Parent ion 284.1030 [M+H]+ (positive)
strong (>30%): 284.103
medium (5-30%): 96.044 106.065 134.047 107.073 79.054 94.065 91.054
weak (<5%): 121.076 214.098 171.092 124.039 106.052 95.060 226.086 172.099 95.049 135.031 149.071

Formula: C15H13N3O3
Groups: phenol; benzene ring
Smiles: Cc1ccc(-n2c(-c3ccc(O)cc3O)n[nH]c2=O)cc1
Instrument: Orbitrap ID-X
Collision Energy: stepped or merged NCE 15/20/60
